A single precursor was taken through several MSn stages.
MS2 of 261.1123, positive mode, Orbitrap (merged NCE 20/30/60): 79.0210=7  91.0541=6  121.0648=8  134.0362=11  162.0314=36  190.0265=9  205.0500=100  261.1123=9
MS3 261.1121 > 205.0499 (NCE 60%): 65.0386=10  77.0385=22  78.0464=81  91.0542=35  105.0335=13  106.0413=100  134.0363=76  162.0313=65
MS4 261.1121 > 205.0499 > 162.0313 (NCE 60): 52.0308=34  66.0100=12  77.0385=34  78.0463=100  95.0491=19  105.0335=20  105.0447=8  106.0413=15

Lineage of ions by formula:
C15H17O4+ -(C4H8)-> C11H9O4+ -(C2H3O)-> C9H6O3+
{"adduct": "[M+H]+", "formula": "C15H16O4", "class": "Phenylpropanoids and polyketides > Coumarins and derivatives > Hydroxycoumarins", "smiles": "c12ccc(=O)oc1c(CC=C(C)C)c(O)c(OC)c2", "name": "Cedrelopsin"}
